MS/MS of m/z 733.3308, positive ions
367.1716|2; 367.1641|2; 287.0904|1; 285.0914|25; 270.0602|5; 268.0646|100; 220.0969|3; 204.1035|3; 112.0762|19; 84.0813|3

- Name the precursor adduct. [2M+H]+
- Neutral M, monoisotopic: 366.1613
- Determine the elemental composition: C18H26N2O4S
- Structure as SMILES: O=C(COc1ccc(S(=O)(=O)NC2CCCCC2)cc1)N1CCCC1
- Which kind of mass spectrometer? Bruker timsTOF Pro 2
- Collision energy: 60 eV
- CCS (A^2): 276.6
